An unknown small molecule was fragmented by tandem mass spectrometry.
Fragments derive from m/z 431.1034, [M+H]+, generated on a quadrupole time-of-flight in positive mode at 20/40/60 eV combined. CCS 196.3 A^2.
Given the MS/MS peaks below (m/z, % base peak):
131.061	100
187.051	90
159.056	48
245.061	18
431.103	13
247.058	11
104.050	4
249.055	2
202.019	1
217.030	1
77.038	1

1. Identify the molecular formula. C21H20Cl2N4O2
2. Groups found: amide; aniline nitrogen; benzene ring; aryl chloride
3. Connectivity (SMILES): O=C(Cn1c(=O)cnc2ccccc21)N1CCCN(c2ccc(Cl)c(Cl)c2)CC1
